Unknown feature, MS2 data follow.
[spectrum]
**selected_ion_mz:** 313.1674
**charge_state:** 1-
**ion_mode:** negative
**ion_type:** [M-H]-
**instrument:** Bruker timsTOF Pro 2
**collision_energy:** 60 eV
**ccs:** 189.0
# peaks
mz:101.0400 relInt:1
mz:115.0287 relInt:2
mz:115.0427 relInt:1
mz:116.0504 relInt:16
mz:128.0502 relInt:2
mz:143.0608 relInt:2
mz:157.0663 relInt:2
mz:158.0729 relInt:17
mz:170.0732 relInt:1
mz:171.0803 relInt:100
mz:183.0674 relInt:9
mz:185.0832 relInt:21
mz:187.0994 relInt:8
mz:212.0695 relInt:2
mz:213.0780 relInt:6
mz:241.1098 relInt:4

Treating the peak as [M-H]- leaves a neutral of 313.1674 + 1.0073 = 314.1747 Da.
10 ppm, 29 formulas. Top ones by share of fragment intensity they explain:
C8H24FN8O2P +0.9 ppm, 88%
C17H22N4O2 +1.3 ppm, 100%
C13H18N10 +9.8 ppm, 100%
Coverage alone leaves C17H22N4O2 and C13H18N10 tied. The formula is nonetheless C17H22N4O2 (+1.3 ppm, RDBE 9).
Diagnostic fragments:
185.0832 C10H9N4-, loss of C7H12O2
183.0674 C10H7N4-, loss of C7H14O2
171.0803 C12H11O-, loss of C5H10N4O
158.0729 C9H8N3-, loss of C8H13NO2
116.0504 C8H6N-, loss of C9H15N3O2
Observed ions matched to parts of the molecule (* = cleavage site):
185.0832 *NCc1cccc(-c2n[nH]c(C)n2)c1
158.0729 *c1cccc(-c2n[nH]c(C)n2)c1
Top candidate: 4-hydroxy-N-{[3-(5-methyl-1H-1,2,4-triazol-3-yl)phenyl]methyl}cyclohexane-1-carboxamide, C17H22N4O2, SMILES Cc1nc(-c2cccc(CNC(=O)C3CCC(O)CC3)c2)n[nH]1
